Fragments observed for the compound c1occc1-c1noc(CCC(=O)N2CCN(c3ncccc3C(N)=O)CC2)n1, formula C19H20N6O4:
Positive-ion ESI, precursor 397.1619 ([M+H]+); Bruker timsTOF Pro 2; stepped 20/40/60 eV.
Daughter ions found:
over 30%	135.056 [C7H7N2O+]; 147.056 [C8H7N2O+]; 163.051 [C8H7N2O2+]; 172.087 [C10H10N3+]; 191.046 [C9H7N2O3+]; 234.088 [C11H12N3O3+]; 380.135 [C19H18N5O4+]; 397.162 [C19H21N6O4+]
CCS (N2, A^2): 187.7
